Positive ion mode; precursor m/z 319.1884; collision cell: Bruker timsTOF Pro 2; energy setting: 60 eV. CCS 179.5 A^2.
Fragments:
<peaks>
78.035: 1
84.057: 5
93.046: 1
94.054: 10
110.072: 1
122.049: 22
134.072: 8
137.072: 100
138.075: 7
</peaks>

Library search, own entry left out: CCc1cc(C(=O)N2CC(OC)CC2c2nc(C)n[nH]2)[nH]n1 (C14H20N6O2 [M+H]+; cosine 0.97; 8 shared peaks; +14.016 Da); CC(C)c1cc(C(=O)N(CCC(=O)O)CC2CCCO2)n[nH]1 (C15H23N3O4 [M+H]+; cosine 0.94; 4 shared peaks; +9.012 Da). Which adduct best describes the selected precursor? [M+H]+. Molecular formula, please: C15H22N6O2. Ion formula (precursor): C15H23N6O2+. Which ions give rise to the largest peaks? 137.072 C7H9N2O+; 134.072 C7H8N3+; 94.054 C5H6N2+; 84.057 C3H6N3+. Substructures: amide; methoxy; pyrrolidine; pyrazole. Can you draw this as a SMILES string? COC1CC(c2nc(C)n[nH]2)N(C(=O)c2cc(C(C)C)[nH]n2)C1.
